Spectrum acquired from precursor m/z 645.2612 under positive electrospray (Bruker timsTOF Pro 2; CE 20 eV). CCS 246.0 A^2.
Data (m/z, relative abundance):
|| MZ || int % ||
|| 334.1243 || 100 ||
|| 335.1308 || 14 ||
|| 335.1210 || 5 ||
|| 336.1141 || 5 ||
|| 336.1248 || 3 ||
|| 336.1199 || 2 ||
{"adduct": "[2M+Na]+", "formula": "C16H22FNO2S", "precursor_ion": "C32H44F2N2NaO4S2+", "fragments": "334.1243 C16H22FNNaO2S+"}
